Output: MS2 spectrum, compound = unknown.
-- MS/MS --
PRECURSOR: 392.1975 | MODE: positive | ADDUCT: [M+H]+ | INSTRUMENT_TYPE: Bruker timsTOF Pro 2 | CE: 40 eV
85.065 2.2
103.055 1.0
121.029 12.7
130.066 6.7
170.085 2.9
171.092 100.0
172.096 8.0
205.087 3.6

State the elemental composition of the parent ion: C23H26N3O3+
Top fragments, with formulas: 171.092 C11H11N2+; 130.066 C9H8N+; 121.029 C7H5O2+
Fragment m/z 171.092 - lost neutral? C12H15NO3
Formula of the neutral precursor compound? C23H25N3O3
Unsaturation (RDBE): 13
Q: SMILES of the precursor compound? Cn1ccnc1C(NC(=O)c1ccc(OCC2CCCO2)cc1)c1ccccc1
